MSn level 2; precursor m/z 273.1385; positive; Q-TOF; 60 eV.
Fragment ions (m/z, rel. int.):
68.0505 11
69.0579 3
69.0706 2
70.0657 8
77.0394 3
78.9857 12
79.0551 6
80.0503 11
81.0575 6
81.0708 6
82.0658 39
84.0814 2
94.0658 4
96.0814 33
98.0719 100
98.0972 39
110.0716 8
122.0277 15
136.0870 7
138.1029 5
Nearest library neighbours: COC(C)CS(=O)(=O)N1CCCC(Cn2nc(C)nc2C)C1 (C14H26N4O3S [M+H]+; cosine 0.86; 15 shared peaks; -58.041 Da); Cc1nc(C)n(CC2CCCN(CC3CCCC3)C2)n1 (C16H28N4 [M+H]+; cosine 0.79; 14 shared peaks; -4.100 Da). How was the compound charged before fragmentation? [M+H]+. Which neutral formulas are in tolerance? C11H17F5N2 (+0.1 ppm), C11H20N4O2S (+1.9 ppm), C8H21FN4O3S (-2.3 ppm), C9H22FN2O4P (+4.0 ppm), C16H17FN2O (-4.7 ppm); 16 CHNOPSFCl formulas within 10 ppm. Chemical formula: C11H20N4O2S. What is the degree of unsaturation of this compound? 4. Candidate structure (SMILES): n1c(C)nn(CC2CCCN(S(C)(=O)=O)C2)c1C.
